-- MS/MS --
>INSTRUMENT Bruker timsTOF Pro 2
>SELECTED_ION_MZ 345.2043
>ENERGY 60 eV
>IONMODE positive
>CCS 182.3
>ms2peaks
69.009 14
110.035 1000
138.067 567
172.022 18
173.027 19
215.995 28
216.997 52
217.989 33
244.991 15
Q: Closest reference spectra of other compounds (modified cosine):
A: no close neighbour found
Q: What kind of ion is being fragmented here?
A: [M+H]+
Q: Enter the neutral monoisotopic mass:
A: 344.1961
Q: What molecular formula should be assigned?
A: C17H24N6O2
Q: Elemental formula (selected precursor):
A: C17H25N6O2+
Q: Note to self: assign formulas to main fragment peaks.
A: 138.067 C6H8N3O+; 110.035 C4H4N3O+
Q: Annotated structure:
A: CCc1nnc(C23CCCC2CN(C(=O)c2nn(CC)nc2C)C3)o1
